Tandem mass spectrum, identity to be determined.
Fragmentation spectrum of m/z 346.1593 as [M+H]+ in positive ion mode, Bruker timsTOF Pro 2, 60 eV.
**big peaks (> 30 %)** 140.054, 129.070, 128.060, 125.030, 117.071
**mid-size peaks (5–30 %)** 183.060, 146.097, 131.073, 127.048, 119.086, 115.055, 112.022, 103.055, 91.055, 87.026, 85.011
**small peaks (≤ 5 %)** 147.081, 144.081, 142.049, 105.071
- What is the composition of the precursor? C18H24N3O2S+
- Assign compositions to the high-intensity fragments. 146.097 C10H12N+, 140.054 C7H10NS+, 129.070 C10H9+, 125.030 C6H7NS+, 119.086 C9H11+, 117.071 C9H9+, 112.022 C5H6NS+, 91.055 C7H7+
- Give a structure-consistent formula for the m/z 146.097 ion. C10H12N+
- Identify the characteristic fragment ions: 91.055 = benzyl/tropylium
- Which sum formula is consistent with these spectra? C18H23N3O2S
- Anyone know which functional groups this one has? alcohol; urea; benzene ring; thiazole
- Any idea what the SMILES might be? CCc1cnc(CCNC(=O)N2CCc3ccccc3C2CO)s1
- Name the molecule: N-[2-(5-ethyl-1,3-thiazol-2-yl)ethyl]-1-(hydroxymethyl)-1,2,3,4-tetrahydroisoquinoline-2-carboxamide
